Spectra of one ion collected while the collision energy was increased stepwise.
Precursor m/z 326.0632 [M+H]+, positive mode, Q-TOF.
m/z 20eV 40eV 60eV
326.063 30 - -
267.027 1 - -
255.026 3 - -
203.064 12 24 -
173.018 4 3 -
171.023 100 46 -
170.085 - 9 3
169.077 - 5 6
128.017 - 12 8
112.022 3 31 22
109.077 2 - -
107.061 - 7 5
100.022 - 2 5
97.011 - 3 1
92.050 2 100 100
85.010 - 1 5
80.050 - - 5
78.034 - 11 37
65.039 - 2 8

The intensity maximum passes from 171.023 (C6H7N2O2S+) at low energy to 92.050 (C6H6N+) at high energy.
fragments: 171.023 C6H7N2O2S+, 112.022 C5H6NS+, 92.050 C6H6N+, 78.034 C5H4N+
formula: C13H15N3O3S2
smiles: O=C(C)NCc1ccc(S(=O)(=O)NCc2ccccn2)s1
